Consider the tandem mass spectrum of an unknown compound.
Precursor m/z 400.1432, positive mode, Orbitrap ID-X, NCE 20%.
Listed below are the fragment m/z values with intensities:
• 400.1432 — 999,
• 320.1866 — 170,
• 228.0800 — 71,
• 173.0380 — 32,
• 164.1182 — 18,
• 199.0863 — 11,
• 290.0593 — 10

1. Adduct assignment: [M+H]+
2. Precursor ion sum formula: C19H22N5O3S+
3. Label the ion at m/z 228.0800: C9H14N3O2S+
4. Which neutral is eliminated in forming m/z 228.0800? C10H8N2O
5. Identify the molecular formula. C19H21N5O3S
6. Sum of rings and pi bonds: 12
7. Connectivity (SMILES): c1(-c2ccc(=O)n(C3CN(S(=O)(=O)c4c(C)nn(C)c4C)C3)n2)ccccc1
